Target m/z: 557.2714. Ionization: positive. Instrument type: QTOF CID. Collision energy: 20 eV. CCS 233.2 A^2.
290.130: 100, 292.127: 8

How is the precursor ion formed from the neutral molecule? [2M+Na]+
What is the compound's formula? C13H21N3OS
